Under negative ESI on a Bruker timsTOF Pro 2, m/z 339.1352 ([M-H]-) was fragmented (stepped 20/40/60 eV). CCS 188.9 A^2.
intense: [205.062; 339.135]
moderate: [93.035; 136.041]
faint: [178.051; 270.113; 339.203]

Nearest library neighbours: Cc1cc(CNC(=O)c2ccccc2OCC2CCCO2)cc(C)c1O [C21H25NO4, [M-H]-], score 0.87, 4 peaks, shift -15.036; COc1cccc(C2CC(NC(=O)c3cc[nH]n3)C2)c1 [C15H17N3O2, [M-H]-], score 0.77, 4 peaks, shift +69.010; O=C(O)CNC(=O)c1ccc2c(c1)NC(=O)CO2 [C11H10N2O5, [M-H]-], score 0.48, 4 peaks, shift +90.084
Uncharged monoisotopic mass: 340.1423
Predicted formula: C19H20N2O4
Which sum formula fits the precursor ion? C19H19N2O4-
What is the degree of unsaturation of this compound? 11
Annotated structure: c1cc(C(=O)NC(CO)Cc2ccccc2)cc2c1OCCNC2=O
